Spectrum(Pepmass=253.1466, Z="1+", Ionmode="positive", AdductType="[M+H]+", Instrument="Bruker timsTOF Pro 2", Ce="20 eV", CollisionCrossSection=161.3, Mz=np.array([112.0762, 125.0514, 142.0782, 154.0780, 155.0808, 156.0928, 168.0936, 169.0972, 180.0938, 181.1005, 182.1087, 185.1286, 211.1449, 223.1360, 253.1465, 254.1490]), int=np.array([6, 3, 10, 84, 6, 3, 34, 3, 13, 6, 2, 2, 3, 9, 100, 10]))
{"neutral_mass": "252.1386", "precursor_ion": "C12H18FN4O+", "fragments": "180.0938 C9H11FN3+; 168.0936 C8H11FN3+; 154.0780 C7H9FN3+", "formula": "C12H17FN4O", "rdbe": "6", "groups": "secondary amine, aniline nitrogen, pyrimidine, aryl fluoride", "name": "1-(6-ethyl-5-fluoropyrimidin-4-yl)-N-(oxetan-3-yl)azetidin-3-amine", "smiles": "CCc1ncnc(N2CC(NC3COC3)C2)c1F"}
